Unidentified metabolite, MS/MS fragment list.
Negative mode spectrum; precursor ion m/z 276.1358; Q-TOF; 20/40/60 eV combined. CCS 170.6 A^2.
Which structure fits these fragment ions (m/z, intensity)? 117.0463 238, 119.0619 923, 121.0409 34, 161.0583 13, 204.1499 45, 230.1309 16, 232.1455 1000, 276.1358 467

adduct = [M-H]-
fragments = 232.1455 C13H18N3O-; 119.0619 C7H7N2-; 117.0463 C7H5N2-
neutral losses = CO2 (carbon dioxide) to 232.1455
formula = C14H19N3O3
smiles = CC(C)CC(NC(=O)c1ccnc2c1CCN2)C(=O)O
name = (2R)-4-methyl-2-({1H,2H,3H-pyrrolo[2,3-b]pyridin-4-yl}formamido)pentanoic acid
